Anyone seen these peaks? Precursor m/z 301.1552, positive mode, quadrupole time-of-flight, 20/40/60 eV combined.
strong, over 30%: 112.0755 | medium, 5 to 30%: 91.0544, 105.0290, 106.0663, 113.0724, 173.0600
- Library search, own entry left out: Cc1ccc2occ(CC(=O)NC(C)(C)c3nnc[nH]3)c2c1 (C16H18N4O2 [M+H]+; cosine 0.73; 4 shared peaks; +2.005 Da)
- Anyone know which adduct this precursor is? [M+H]+
- Assigned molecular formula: C17H20N2O3
- Formula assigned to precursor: C17H21N2O3+
- Interpreted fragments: 173.0600 C11H9O2+, 113.0724 C5H9N2O+, 112.0755 C6H10NO+
- The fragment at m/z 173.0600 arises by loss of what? C6H12N2O
- Give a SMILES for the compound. CCN1CC(NC(=O)c2coc3cc(C)c(C)cc23)CC1=O
- Substance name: N-(1-ethyl-5-oxopyrrolidin-3-yl)-5,6-dimethyl-1-benzofuran-3-carboxamide
